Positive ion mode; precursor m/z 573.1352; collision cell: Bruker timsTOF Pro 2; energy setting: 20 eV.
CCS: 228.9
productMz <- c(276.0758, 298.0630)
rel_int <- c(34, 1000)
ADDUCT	[2M+Na]+
FORMULA	C13H13N3O2S
PRECURSOR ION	C26H26N6NaO4S2+
